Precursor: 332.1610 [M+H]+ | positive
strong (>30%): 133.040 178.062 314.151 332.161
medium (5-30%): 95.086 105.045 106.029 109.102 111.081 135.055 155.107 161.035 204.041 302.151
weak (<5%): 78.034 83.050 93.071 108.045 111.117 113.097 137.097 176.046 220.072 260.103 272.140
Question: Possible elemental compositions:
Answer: C12H24F3N3O2S (-1.2 ppm), C17H21N3O4 (+1.6 ppm), C17H21F4NO (-6.7 ppm), C13H27ClFNO5 (-7.4 ppm), C11H26ClN3O6 (+8.2 ppm); 43 CHNOPSFCl formulas within 10 ppm
Question: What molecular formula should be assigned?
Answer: C17H21N3O4
Question: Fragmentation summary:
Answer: 314.151 C17H20N3O3+; 204.041 C9H6N3O3+; 178.062 C8H8N3O2+; 161.035 C8H5N2O2+; 155.107 C9H15O2+; 133.040 C7H5N2O+; 111.081 C7H11O+; 95.086 C7H11+
Question: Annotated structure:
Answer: CCC1CC(CC(=O)Nc2ccc3oc(C(N)=O)nc3c2)CCO1
Question: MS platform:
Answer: Bruker timsTOF Pro 2
Question: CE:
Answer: 20/40/60 eV combined
Question: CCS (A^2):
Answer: 188.1
